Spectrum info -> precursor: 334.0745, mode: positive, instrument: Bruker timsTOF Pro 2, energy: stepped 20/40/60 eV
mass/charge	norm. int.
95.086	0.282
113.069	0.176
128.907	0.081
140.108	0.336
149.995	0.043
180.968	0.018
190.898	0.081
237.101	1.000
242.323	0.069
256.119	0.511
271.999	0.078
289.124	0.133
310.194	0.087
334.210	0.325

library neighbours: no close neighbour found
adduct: [M+H]+
candidate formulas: C16H15NO5S (+0.4 ppm), C10H13F5N3O2P (+2.0 ppm), C11H16ClN5O3S (+3.0 ppm), C9H12F5N5OS (-3.1 ppm), C12H14F2N3O4P (-5.3 ppm); 78 CHNOPSFCl formulas within 10 ppm
formula: C16H15NO5S
rdbe: 10
name: 3-(1,3-dihydro-2-benzofuran-5-sulfonamido)-2-methylbenzoic acid
smiles: Cc1c(NS(=O)(=O)c2ccc3c(c2)COC3)cccc1C(=O)O
